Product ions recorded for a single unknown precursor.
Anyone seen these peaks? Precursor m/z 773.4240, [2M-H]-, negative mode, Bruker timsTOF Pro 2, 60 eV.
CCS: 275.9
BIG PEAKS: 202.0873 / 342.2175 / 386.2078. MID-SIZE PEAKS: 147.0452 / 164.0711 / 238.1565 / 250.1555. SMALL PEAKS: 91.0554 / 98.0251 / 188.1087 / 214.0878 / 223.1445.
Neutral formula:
C21H29N3O4
Structure, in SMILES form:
CCN1CCCC1CN1CC(C(=O)NC(Cc2ccccc2)C(=O)O)CC1=O
